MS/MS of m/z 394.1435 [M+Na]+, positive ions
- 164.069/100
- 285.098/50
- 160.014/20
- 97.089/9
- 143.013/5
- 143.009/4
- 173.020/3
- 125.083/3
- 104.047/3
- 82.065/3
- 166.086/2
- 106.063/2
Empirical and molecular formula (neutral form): C21H22FNO4. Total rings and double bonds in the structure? 11. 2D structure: O=C(OCC(=O)N1CCCCC1)c1ccccc1OCc1ccc(F)cc1. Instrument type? Bruker timsTOF Pro 2. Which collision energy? 40 eV. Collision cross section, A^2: 188.7.
